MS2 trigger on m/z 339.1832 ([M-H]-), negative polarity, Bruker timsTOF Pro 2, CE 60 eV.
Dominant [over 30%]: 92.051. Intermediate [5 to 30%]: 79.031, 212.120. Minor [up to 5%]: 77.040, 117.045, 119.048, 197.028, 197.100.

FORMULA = C19H24N4O2
SMILES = Cc1c(C2CC2)nn(-c2ccccc2)c1NC(=O)NCC1(CO)CC1
